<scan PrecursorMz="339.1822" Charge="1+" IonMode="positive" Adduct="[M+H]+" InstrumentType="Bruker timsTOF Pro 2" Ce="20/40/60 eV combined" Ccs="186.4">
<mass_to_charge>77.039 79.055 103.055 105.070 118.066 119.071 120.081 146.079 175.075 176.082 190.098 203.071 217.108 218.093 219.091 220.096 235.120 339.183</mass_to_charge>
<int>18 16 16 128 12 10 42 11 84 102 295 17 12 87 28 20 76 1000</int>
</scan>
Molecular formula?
C19H22N4O2
Compound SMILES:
Cc1nc2c(c(C)c1CC(=O)NC(C)c1ccccc1)c(=O)[nH]n2C
